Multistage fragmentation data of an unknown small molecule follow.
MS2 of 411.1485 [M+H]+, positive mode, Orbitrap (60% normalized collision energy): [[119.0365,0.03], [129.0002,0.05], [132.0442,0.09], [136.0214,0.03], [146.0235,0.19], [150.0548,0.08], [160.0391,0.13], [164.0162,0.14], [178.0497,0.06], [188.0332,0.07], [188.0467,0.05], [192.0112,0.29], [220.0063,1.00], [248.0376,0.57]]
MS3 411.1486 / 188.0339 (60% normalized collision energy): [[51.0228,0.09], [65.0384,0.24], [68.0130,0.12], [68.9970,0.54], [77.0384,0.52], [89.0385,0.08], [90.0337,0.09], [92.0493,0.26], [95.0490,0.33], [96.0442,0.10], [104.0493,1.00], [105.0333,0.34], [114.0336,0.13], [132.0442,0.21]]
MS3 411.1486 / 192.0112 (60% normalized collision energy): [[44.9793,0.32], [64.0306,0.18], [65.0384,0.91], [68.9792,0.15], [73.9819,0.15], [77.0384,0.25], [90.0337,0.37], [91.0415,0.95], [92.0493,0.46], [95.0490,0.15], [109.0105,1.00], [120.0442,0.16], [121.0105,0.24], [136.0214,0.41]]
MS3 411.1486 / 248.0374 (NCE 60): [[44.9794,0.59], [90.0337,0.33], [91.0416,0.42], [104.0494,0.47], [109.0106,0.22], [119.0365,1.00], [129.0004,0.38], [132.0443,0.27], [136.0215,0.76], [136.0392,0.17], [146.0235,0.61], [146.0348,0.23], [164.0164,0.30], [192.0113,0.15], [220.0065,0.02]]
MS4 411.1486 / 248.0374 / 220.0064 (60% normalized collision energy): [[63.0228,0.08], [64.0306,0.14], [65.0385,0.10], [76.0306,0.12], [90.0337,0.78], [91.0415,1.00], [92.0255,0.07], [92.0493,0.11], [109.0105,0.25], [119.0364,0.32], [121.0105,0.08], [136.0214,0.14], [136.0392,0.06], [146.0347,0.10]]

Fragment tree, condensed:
C21H23N4O3S+, minus C11H17N3S gives C10H6NO3+
C21H23N4O3S+, minus C12H17N3O gives C9H6NO2S+
C21H23N4O3S+, minus C9H13N3 gives C12H10NO3S+, minus C2H4 gives C10H6NO3S+
1. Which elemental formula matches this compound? C21H22N4O3S
2. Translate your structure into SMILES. O=C(Nc1cccc(C(=O)N2CCN(c3ccccn3)CC2)c1)C1=CSCCO1
3. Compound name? N-{3-[4-(PYRIDIN-2-YL)PIPERAZINE-1-CARBONYL]PHENYL}-5,6-DIHYDRO-1,4-OXATHIINE-2-CARBOXAMIDE
